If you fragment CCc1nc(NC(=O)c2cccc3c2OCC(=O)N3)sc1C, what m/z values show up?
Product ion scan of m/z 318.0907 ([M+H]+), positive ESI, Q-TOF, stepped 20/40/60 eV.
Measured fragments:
{65.039, 3}  {78.034, 4}  {92.050, 4}  {93.034, 4}  {105.034, 7}  {106.029, 11}  {107.013, 3}  {120.045, 5}  {146.024, 5}  {148.040, 32}  {176.035, 100}  {300.081, 3}  {318.091, 49}
